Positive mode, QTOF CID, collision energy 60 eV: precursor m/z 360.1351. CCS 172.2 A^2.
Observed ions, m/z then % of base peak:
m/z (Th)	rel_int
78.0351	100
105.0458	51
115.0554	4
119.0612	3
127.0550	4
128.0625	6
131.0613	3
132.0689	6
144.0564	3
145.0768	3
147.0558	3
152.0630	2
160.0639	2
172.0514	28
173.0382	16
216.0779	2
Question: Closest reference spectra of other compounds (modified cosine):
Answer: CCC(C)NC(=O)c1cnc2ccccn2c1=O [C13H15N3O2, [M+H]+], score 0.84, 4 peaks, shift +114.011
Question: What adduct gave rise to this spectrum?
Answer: [M+H]+
Question: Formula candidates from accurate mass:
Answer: C10H22FN5O6S (+0.9 ppm), C21H17N3O3 (+2.3 ppm), C14H25F3NO2PS (-4.9 ppm); 85 CHNOPSFCl formulas within 10 ppm
Question: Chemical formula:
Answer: C21H17N3O3
Question: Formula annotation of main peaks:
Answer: 172.0514 C9H6N3O+; 131.0613 C8H7N2+; 128.0625 C10H8+; 127.0550 C10H7+; 115.0554 C9H7+
Question: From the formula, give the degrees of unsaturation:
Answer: 15
Question: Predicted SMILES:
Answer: O=C(NCCOc1ccc2ccccc2c1)c1cnc2ccccn2c1=O
Question: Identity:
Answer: N-[2-(naphthalen-2-yloxy)ethyl]-4-oxo-4H-pyrido[1,2-a]pyrimidine-3-carboxamide
